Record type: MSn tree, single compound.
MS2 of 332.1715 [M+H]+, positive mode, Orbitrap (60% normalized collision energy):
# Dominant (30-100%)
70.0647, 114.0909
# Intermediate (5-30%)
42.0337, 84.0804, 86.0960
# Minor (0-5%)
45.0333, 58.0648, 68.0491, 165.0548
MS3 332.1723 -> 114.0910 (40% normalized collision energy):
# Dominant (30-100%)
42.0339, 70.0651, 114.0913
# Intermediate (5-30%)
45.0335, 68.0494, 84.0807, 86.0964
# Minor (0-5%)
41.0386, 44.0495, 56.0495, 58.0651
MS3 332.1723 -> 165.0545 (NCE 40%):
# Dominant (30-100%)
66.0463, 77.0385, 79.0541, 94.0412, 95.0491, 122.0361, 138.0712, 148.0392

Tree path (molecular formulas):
C16H22N5O3+ -(C10H10N4O2)-> C6H12NO+
{"formula": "C16H21N5O3", "smiles": "n1cc(NC(=O)c2cc(C3CC3)on2)cn1CCN1CCOCC1"}
